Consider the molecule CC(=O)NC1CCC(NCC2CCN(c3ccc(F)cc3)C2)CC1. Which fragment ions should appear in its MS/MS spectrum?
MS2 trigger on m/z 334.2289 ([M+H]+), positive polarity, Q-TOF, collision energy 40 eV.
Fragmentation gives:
s >30%: m/z 81.071 [C6H9+],98.097 [C6H12N+],140.108 [C8H14NO+],178.103 [C11H13FN+]
m 5-30%: m/z 79.055,122.041 [C7H5FN+],124.057 [C7H7FN+],150.072 [C9H9FN+],176.088 [C11H11FN+],195.130 [C11H16FN2+]
w <5%: m/z 164.088 [C10H11FN+],169.135 [C9H17N2O+]
Collision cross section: 180.5
